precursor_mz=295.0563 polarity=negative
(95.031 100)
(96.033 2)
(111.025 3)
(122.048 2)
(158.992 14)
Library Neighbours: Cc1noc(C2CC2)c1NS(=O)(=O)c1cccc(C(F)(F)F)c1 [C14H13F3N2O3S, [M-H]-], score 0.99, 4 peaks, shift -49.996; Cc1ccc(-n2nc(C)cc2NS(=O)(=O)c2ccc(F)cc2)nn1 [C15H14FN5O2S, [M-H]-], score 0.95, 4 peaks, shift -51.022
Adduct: [M-H]-
Candidate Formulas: C11H7F3N6O (+0.8 ppm), C13H13FN2O3S (+1.6 ppm), C7H14FN6O2PS (+5.1 ppm); 60 CHNOPSFCl formulas within 10 ppm
Formula: C13H13FN2O3S
Groups: methoxy; sulfonamide; benzene ring; pyridine; aryl fluoride
Smiles: c1cc(F)ccc1S(=O)(=O)Nc1ccc(OC)nc1C
Instrument: Bruker timsTOF Pro 2
Collision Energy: 60 eV
Ccs: 163.9
